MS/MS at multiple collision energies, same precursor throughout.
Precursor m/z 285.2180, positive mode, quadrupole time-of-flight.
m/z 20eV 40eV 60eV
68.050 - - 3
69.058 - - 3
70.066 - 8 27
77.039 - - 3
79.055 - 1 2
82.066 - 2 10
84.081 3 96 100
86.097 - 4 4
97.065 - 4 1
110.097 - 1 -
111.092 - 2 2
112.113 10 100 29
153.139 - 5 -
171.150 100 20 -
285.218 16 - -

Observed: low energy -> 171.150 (C9H19N2O+) base peak; high energy -> 84.081 (C5H10N+) base peak.
{"adduct": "[M+H]+", "fragments": "171.150 C9H19N2O+, 112.113 C7H14N+, 84.081 C5H10N+, 70.066 C4H8N+", "formula": "C15H28N2O3", "smiles": "CC(C)N1CCCC(N(C)C2(CO)CCOCC2)C1=O"}
